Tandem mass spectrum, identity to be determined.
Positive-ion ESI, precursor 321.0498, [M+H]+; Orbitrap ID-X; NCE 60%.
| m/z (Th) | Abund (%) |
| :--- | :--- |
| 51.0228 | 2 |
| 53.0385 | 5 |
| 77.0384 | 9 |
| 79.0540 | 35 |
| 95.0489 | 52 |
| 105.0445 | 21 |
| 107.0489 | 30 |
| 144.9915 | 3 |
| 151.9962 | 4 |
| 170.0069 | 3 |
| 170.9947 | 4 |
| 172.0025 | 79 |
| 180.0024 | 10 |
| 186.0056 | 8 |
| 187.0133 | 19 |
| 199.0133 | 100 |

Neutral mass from [M+H]+: 321.0498 - 1.0073 = 320.0425 Da.
Accurate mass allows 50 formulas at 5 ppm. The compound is C15H10F2N2O2S (-1.8 ppm, 11 rings plus double bonds).
Peak-by-peak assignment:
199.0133 C8H5F2N2S+, loss of C7H6O2
187.0133 C7H5F2N2S+, loss of C8H6O2
186.0056 C7H4F2N2S+, loss of C8H7O2
172.0025 C7H4F2NS+, loss of C8H7NO2
170.9947 C7H3F2NS+, loss of C8H8NO2
107.0489 C7H7O+, loss of C8H4F2N2OS
95.0489 C6H7O+, loss of C9H4F2N2OS
79.0540 C6H7+, loss of C9H4F2N2O2S
77.0384 C6H5+, loss of C9H6F2N2O2S; phenyl
Possible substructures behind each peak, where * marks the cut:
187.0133 *Nc1nc2c(F)cc(F)cc2s1
186.0056 *Nc1nc2c(F)cc(F)cc2s1
172.0025 *c1nc2c(F)cc(F)cc2s1
170.9947 *c1nc2c(F)cc(F)cc2s1
Structure: c1ccccc1OCC(=O)Nc1nc2c(F)cc(F)cc2s1 (C15H10F2N2O2S).
